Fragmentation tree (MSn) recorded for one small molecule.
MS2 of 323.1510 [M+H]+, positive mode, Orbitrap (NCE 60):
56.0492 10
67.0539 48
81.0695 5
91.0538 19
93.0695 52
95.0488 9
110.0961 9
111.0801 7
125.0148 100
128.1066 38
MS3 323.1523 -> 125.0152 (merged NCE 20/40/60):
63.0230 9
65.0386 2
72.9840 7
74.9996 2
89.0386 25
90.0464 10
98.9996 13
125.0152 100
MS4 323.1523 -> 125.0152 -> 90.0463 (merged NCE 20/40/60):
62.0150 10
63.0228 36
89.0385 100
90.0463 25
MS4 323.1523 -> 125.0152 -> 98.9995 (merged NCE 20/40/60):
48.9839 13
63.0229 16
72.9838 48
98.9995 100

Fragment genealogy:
C17H24ClN2O2+ -(C10H18N2O2)-> C7H6Cl+ -(Cl)-> C7H6+
C17H24ClN2O2+ -(C10H18N2O2)-> C7H6Cl+ -(C2H2)-> C5H4Cl+
{"formula": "C17H23ClN2O2", "smiles": "CCC(NC(=O)N1C2CCC1C(CO)C2)c1ccc(Cl)cc1", "name": "N-[1-(4-chlorophenyl)propyl]-2-(hydroxymethyl)-7-azabicyclo[2.2.1]heptane-7-carboxamide"}
